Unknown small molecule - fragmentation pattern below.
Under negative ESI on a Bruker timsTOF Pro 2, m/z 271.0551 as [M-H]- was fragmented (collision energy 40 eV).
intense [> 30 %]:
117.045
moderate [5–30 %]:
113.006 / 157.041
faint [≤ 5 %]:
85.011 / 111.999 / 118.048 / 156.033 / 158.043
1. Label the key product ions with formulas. 157.041 C9H5N2O-; 117.045 C7H5N2-; 113.006 C5H5OS-; 111.999 C5H4OS-
2. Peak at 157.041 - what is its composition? C9H5N2O-
3. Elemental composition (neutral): C14H12N2O2S
4. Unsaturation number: 10
5. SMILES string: Cc1occc1SCC(=O)Nc1ccc(C#N)cc1
